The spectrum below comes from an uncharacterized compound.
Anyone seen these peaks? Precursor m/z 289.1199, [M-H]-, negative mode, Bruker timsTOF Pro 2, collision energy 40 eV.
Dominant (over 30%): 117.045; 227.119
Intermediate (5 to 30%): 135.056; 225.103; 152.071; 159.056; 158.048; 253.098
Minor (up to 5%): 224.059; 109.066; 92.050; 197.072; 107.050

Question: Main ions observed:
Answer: 227.119 C14H15N2O-, 135.056 C7H7N2O-, 117.045 C7H5N2-
Question: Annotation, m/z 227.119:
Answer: C14H15N2O-
Question: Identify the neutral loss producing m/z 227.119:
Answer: CH2O3
Question: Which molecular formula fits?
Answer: C15H18N2O4
Question: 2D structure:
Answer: NC(=O)c1ccccc1NC(=O)CC1(C(=O)O)CCCC1
